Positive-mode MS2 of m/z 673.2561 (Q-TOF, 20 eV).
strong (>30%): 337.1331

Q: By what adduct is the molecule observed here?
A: [2M+H]+
Q: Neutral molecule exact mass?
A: 336.1241
Q: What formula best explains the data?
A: C17H21ClN2O3
Q: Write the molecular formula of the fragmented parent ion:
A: C34H43Cl2N4O6+
